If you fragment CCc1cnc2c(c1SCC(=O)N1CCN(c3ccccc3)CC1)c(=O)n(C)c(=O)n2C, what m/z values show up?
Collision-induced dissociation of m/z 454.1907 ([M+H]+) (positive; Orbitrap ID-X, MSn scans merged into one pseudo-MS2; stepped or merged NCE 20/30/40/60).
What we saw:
strong (>30%): 264.080 [C12H14N3O2S+] 250.064 [C11H12N3O2S+]
medium (5-30%): 248.049 [C11H10N3O2S+] 292.075 [C13H14N3O3S+] 249.057 454.190 [C23H28N5O3S+] 163.123 [C10H15N2+] 221.038 [C10H9N2O2S+] 120.081 [C8H10N+] 220.054 [C10H10N3OS+] 191.027
weak (<5%): 165.048 137.029 204.059 [C10H10N3S+] 206.075 [C10H12N3S+] 207.059 [C10H11N2OS+] 168.048 152.016 163.032 154.032
